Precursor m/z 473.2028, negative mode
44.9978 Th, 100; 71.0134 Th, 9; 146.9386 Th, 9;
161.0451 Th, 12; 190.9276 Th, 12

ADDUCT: [M+HCOO]-
FORMULA: C21H32O9
GROUPS: lactone; alcohol; glycoside
SMILES: OC1C(CO)OC(OC=C(C)C2C3OC(=O)C(C)C3C(O)CC2(C)C=C)C(O)C1O
INSTRUMENT: Orbitrap ID-X
COLLISION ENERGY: NCE 30%
